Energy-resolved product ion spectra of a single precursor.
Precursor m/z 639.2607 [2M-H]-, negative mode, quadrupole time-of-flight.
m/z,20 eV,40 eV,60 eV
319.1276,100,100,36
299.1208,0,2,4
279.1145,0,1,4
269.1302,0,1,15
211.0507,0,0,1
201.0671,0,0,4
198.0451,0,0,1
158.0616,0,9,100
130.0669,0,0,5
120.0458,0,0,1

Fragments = 158.0616 C10H8NO-
Formula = C17H18F2N2O2
Smiles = Cc1c(C(=O)NCC2C(C)(C)C2(F)F)c2ccccc2[nH]c1=O
